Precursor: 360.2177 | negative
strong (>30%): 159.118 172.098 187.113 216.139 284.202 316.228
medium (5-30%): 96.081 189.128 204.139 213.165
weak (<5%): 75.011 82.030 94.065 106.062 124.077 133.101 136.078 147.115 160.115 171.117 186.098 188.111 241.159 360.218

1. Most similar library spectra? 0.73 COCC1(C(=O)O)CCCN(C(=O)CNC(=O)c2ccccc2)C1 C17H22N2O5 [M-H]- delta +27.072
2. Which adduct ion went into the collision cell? [M-H]-
3. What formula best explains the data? C21H31NO4
4. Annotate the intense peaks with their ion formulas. 284.202 C19H26NO-, 216.139 C14H18NO-, 187.113 C13H15O-, 172.098 C8H14NO3-, 159.118 C12H15-
5. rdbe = 7
6. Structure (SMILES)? c1cc(C(C)(C)C)ccc1CCC(=O)N1CCCC(COC)(C(=O)O)C1
7. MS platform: Bruker timsTOF Pro 2
8. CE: 40 eV
9. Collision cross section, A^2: 209.9
